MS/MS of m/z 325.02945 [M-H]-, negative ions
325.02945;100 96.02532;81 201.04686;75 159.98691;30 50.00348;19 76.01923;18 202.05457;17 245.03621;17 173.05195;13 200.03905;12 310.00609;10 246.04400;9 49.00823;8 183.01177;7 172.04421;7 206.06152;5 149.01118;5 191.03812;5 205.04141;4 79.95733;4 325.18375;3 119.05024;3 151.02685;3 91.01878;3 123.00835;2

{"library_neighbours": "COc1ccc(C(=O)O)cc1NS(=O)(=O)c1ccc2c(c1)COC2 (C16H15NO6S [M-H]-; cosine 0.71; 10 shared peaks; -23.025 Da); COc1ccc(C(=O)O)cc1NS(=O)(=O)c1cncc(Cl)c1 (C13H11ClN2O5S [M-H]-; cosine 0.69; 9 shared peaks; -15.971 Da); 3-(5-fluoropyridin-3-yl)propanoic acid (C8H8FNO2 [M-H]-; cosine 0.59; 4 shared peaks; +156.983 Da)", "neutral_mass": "326.0373", "candidate_formulas": "C6H14ClF3N6S2 (+1.6 ppm), C13H11FN2O5S (-1.7 ppm), C9H7F5N6S (-1.8 ppm); 52 CHNOPSFCl formulas within 5 ppm", "formula": "C13H11FN2O5S", "fragments": "310.00609 C12H7FN2O5S-, 172.04421 C7H10NO2S-, 159.98691 C5H3FNO2S-, 149.01118 C7H3NO3-, 119.05024 C8H7O-, 96.02532 C5H3FN-, 79.95733 O3S-, 76.01923 C5H2N-", "groups": "carboxylic acid, methoxy, aniline nitrogen, sulfonamide, benzene ring, pyridine, aryl fluoride", "smiles": "c1(S(=O)(=O)Nc2cc(C(=O)O)ccc2OC)cncc(F)c1", "instrument": "Orbitrap ID-X, MSn scans merged into one pseudo-MS2", "collision_energy": "merged NCE 20/40/45/60"}
